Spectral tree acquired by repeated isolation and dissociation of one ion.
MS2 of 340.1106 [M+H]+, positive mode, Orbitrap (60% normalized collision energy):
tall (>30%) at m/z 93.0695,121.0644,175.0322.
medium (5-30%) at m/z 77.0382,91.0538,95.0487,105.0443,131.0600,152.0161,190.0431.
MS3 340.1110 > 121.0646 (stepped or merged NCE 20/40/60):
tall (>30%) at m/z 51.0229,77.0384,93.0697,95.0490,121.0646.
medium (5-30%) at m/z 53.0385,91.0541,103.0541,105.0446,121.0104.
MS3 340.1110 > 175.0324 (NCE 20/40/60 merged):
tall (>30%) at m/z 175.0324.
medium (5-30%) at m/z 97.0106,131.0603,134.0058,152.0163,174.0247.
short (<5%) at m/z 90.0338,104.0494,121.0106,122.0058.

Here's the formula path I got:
C18H18N3O2S+ -(C10H9N3OS)-> C8H9O+
C18H18N3O2S+ -(C9H11NO2)-> C9H7N2S+
{"formula": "C18H17N3O2S", "smiles": "CC(Oc1ccccc1)C(=O)NCc1nccnc1-c1ccsc1"}
